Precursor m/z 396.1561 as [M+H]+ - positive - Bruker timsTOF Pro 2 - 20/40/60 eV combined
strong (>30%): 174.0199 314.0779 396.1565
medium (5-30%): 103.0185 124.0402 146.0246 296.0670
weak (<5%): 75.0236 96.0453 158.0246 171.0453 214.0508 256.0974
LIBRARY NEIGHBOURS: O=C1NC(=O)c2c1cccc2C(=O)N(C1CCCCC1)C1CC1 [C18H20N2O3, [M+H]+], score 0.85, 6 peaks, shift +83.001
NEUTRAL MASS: 395.1481
FORMULA: C21H21N3O5
FRAGMENTS: 314.0779 C15H12N3O5+, 174.0199 C9H4NO3+, 146.0246 C8H4NO2+, 124.0402 C6H6NO2+, 103.0185 C7H3O+
RDBE: 13
GROUPS: amide, imide, benzene ring, pyrrolidine
SMILES: O=C1NC(=O)C2CN(C(=O)c3ccc4c(c3)C(=O)N(C3CCCCC3)C4=O)CC12
